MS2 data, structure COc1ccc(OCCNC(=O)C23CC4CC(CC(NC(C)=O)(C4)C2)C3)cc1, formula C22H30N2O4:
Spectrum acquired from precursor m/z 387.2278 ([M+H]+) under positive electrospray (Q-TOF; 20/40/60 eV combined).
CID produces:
(387.2288; 76) = C22H31N2O4+
(328.1908; 13) = C20H26NO3+
(263.1759; 41) = C15H23N2O2+
(204.1391; 14) = C13H18NO+
(192.1392; 100) = C12H18NO+
(150.1287; 100) = C10H16N+
(136.0767; 17) = C8H10NO+
(133.1023; 13) = C10H13+
(105.0705; 7) = C8H9+
(94.0659; 25)
(93.0706; 21) = C7H9+
(91.0550; 6) = C7H7+
